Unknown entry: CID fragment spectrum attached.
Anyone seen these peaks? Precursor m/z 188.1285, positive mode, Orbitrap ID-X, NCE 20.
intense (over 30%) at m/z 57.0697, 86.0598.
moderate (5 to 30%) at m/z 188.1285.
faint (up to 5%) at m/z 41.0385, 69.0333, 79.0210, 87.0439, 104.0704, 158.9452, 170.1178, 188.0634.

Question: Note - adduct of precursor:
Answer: [M+H]+
Question: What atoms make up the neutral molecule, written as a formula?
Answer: C9H17NO3
Question: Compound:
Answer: Pivagabine
Question: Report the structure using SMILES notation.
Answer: CC(C)(C)C(=O)NCCCC(=O)O
